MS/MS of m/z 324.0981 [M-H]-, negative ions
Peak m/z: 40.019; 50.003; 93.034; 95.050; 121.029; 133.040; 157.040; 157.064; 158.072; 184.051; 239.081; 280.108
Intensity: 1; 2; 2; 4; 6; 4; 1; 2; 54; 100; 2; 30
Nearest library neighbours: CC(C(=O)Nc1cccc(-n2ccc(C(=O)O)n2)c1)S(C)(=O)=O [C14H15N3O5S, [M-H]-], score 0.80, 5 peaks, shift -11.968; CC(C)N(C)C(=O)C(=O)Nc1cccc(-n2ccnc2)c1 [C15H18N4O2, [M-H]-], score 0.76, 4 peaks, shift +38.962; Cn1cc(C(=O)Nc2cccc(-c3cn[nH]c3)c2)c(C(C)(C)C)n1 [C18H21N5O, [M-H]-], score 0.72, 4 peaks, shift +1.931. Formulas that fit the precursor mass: C9H20Cl2F3N5 (+1.8 ppm), C17H15N3O4 (-2.7 ppm), C9H17ClFN7O3 (-3.6 ppm), C11H20ClF4NO3 (-4.3 ppm); 29 CHNOPSFCl formulas within 5 ppm. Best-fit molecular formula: C17H15N3O4. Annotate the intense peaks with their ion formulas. 280.108 C16H14N3O2-, 184.051 C10H6N3O-, 158.072 C9H8N3-, 121.029 C7H5O2-, 95.050 C6H7O-. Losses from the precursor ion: CO2 (carbon dioxide) to 280.108. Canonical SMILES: Cc1ccc(CC(=O)Nc2cccc(-n3ccc(C(=O)O)n3)c2)o1. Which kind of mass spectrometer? Orbitrap ID-X. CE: NCE 30%.
